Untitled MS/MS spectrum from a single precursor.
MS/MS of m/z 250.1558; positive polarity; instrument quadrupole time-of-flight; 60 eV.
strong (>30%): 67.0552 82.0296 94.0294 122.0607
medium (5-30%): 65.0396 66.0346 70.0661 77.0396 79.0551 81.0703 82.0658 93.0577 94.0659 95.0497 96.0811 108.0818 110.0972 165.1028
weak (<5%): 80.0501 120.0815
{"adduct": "[M+H]+", "neutral_mass": "249.1477", "precursor_ion": "C13H20N3O2+", "fragments": "122.0607 C7H8NO+, 94.0659 C6H8N+, 94.0294 C5H4NO+, 82.0296 C4H4NO+, 67.0552 C5H7+", "formula": "C13H19N3O2", "rdbe": "6", "smiles": "C=CCNC(=O)CN1CCC(c2cnco2)CC1"}
